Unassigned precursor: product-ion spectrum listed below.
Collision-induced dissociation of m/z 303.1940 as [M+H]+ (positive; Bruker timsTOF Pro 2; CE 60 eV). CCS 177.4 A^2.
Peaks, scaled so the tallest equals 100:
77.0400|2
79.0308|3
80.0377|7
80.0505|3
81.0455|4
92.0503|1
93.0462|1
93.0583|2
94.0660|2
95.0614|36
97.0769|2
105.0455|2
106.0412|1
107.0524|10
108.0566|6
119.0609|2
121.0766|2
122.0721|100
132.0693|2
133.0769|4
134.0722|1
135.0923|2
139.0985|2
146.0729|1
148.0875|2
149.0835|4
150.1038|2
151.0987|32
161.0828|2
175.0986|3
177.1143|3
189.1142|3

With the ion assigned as [M+H]+, the free molecule has mass 303.1940 - 1.0073 = 302.1867.
Neutral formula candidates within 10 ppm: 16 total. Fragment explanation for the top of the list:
C12H23FN6O2 +0.2 ppm, 85%
C13H27N4O2P -1.5 ppm, 85%
C15H22N6O +4.0 ppm, 93%
Fragment-based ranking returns C15H22N6O; error = +4.0 ppm, RDBE = 8.
Assign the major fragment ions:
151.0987 C7H11N4+, loss of C8H12N2O
122.0721 C6H8N3+, loss of C9H15N3O
108.0566 C5H6N3+, loss of C10H17N3O
95.0614 C5H7N2+, loss of C10H16N4O
80.0377 C4H4N2+, loss of C11H19N4O
Cleavage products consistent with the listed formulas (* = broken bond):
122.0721 *c1ccnc(N(C)C)n1
95.0614 *C(*)c1cnn(C)c1
80.0377 *c1cnn(C)c1
What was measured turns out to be C1(CO)CN(c2ccnc(N(C)C)n2)CC1c1cnn(C)c1, i.e. C15H22N6O.
